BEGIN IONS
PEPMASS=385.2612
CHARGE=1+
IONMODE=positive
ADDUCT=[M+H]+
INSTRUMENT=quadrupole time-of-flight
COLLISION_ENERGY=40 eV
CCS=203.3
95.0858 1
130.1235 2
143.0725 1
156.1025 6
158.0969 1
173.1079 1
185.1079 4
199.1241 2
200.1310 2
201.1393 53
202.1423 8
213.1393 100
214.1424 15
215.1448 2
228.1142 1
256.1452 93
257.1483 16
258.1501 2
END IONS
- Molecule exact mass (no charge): 384.2525
- Precursor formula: C22H33N4O2+
- Assign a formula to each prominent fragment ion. 256.1452 C15H18N3O+, 213.1393 C14H17N2+, 201.1393 C13H17N2+, 185.1079 C12H13N2+, 156.1025 C8H14NO2+
- Which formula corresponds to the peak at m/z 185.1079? C12H13N2+
- Loss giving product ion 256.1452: C7H15NO
- MolecularFormula: C22H32N4O2
- Hydrogen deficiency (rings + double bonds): 9
- Present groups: alcohol, urea, benzene ring, pyrrolidine, pyrazole
- 2D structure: CCc1nn(-c2ccccc2)c(CC)c1CNC(=O)N1CC(C)C(C)(CO)C1
